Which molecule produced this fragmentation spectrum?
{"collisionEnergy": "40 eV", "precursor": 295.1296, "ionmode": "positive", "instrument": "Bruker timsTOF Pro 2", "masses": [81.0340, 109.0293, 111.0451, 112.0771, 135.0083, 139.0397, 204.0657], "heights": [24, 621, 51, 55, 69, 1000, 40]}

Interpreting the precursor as [M+H]+ gives M = 295.1296 - 1.0073, i.e. 294.1223 Da.
Accurate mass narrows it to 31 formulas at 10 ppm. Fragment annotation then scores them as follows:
C14H18N2O5 +2.6 ppm, 100%
C7H16ClFN10 -3.0 ppm, 100%
C12H15FN6O2 -5.9 ppm, 100%
Rather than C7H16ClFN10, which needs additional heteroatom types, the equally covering C14H18N2O5 is selected (+2.6 ppm, RDBE 7).
MS2 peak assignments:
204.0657 C11H10NO3+, loss of C3H9NO2
139.0397 C7H7O3+, loss of C7H12N2O2
135.0083 C7H3O3+, loss of C7H16N2O2
112.0771 C6H10NO+, loss of C8H9NO4
111.0451 C6H7O2+, loss of C8H12N2O3
109.0293 C6H5O2+, loss of C8H14N2O3
The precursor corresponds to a C14H18N2O5 species with structure COC(=O)Cc1occc1C(=O)NC1CCC(=O)N(C)C1.
